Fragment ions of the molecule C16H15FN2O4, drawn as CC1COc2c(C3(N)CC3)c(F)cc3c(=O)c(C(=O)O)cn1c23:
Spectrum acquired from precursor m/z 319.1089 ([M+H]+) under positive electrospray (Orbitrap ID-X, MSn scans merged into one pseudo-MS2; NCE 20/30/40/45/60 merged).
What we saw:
strong (>30%): 258.092 [C15H13FNO2+] 299.103 [C16H15N2O4+] 302.082 [C16H13FNO4+] 319.109 [C16H16FN2O4+]
medium (5-30%): 140.049 169.052 188.051 [C11H7FNO+] 197.047 [C12H7NO2+] 200.051 [C12H7FNO+] 216.046 [C12H7FNO2+] 217.053 [C12H8FNO2+] 218.061 [C12H9FNO2+] 240.082 [C15H11FNO+] 242.045 [C13H8NO4+] 262.051 [C13H9FNO4+] 281.092 [C16H13N2O3+] 284.072 [C16H11FNO3+] 301.098 [C16H14FN2O3+]
